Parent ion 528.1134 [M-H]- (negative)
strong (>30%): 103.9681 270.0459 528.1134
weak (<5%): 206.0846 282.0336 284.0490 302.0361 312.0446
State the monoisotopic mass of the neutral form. 529.1227
Formula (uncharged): C29H24ClN3O3S
Label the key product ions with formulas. 312.0446 C15H10N3O3S-, 103.9681 CN2O2S-
SMILES: Cc1ccc(CN(Cc2ccc(-c3ccccc3S(=O)(=O)NC#N)cc2)C(=O)c2ccccc2Cl)cc1
Instrument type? Orbitrap ID-X
CE: stepped or merged NCE 20/60
